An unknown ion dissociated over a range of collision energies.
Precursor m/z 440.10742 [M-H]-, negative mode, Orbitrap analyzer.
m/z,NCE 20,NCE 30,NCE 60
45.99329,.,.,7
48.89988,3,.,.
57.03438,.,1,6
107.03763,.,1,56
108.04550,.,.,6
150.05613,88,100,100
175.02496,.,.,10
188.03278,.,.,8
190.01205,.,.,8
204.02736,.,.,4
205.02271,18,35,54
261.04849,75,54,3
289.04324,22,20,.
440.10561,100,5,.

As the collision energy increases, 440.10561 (C19H17F3N3O6-) gives way to 150.05613 (C8H8NO2-) as the dominant ion.
fragments: 205.02271 C7H4F3N2O2-, 150.05613 C8H8NO2-, 107.03763 C6H5NO-
formula: C19H18F3N3O6
class: Benzenoids > Benzene and substituted derivatives > Anilides
smiles: CC(=O)Nc1ccc(OCC(C)(O)C(=O)Nc2ccc([N+](=O)[O-])c(C(F)(F)F)c2)cc1
name: Andarine
